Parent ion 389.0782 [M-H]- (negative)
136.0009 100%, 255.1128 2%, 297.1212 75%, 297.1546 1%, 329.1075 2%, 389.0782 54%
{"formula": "C16H17F3N2O4S", "fragments": "136.0009 C4HF3NO-", "smiles": "O=S(=O)(NCCC1=CCCCC1)c1ccc(-c2cc(C(F)(F)F)on2)o1", "name": "N-[2-(CYCLOHEX-1-EN-1-YL)ETHYL]-5-[5-(TRIFLUOROMETHYL)-1,2-OXAZOL-3-YL]FURAN-2-SULFONAMIDE", "instrument": "Orbitrap ID-X", "collision_energy": "20% (normalized)"}
